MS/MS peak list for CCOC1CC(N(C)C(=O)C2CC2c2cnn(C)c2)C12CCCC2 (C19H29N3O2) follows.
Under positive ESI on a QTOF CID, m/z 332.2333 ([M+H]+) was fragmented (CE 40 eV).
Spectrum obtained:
strong (>30%): 149.072 121.077 79.054
medium (5-30%): 138.128 94.066 80.050 108.045 122.060 107.086 134.048 81.070 77.039 104.050 206.129 131.061 91.055
